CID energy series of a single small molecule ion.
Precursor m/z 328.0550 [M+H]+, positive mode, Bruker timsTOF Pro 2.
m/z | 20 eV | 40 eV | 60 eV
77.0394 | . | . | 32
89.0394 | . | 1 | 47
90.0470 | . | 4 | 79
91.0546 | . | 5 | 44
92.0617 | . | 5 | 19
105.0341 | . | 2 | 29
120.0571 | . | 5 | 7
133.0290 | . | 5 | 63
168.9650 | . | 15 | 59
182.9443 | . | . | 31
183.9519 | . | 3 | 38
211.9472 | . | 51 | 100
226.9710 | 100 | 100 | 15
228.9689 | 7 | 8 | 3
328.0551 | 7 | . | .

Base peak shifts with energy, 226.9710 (C9H8BrO2+) first, then 211.9472 (C8H5BrO2+) at the top of the ramp.
For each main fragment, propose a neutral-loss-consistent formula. 226.9710 C9H8BrO2+, 211.9472 C8H5BrO2+, 183.9519 C7H5BrO+, 182.9443 C7H4BrO+, 168.9650 C7H6Br+, 105.0341 C7H5O+, 91.0546 C7H7+, 90.0470 C7H6+. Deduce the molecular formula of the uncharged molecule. C14H18BrNO3. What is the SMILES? COc1c(Br)ccc(C)c1C(=O)NCC1CCCO1.
